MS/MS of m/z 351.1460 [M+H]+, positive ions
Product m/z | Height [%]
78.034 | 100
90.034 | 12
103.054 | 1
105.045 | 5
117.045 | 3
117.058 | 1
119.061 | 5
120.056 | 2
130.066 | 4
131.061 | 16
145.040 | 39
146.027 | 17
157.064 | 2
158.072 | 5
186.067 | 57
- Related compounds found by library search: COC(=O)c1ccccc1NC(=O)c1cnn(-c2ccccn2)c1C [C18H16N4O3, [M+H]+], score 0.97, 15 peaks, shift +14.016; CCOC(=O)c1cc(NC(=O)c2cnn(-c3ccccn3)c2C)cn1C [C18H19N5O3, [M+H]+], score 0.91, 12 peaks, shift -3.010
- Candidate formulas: C13H23ClF4N2O2 (+0.9 ppm), C19H18N4O3 (+2.4 ppm), C15H22F3N2O2P (+4.6 ppm), C18H22O7 (+6.2 ppm), C10H25F2N4O3PS (+9.8 ppm); 74 CHNOPSFCl formulas within 10 ppm
- Give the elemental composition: C19H18N4O3
- Elemental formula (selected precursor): C19H19N4O3+
- What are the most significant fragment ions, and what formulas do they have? 186.067 C10H8N3O+; 90.034 C6H4N+; 78.034 C5H4N+
- Which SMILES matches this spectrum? CCOC(=O)c1ccccc1NC(=O)c1cnn(-c2ccccn2)c1C
- Instrument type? Bruker timsTOF Pro 2
- Which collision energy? 60 eV
- Collision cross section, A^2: 187.0
